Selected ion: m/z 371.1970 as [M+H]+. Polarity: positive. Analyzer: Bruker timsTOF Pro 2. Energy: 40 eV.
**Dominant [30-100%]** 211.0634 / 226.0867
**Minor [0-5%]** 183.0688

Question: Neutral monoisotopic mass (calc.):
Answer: 370.1893
Question: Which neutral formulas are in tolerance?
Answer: C21H26N2O4 (+1.3 ppm), C19H25F3N2O2 (+7.9 ppm), C18H36Cl2OS (+9.0 ppm), C26H26O2 (-9.6 ppm); 63 CHNOPSFCl formulas within 10 ppm
Question: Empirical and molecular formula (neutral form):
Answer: C21H26N2O4
Question: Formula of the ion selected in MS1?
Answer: C21H27N2O4+
Question: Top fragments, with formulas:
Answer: 226.0867 C14H12NO2+, 211.0634 C13H9NO2+, 183.0688 C12H9NO+
Question: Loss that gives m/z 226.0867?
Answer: C7H15NO2
Question: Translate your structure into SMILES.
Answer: COc1ccccc1Nc1ccccc1C(=O)NCC1(OC)CCOCC1
Question: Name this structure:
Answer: N-[(4-methoxyoxan-4-yl)methyl]-2-[(2-methoxyphenyl)amino]benzamide
